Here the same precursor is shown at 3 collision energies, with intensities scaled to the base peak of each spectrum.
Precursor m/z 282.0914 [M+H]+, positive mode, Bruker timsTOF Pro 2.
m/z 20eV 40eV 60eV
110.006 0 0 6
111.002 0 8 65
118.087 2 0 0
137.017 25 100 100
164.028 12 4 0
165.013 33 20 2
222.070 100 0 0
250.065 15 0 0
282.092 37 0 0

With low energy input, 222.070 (C10H12N3OS+) is the prominent product ion; with high energy input, 137.017 (C6H5N2S+) is.
formula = C12H15N3O3S
smiles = COC(=O)C(C)(C)NC(=O)Cc1cn2ccsc2n1
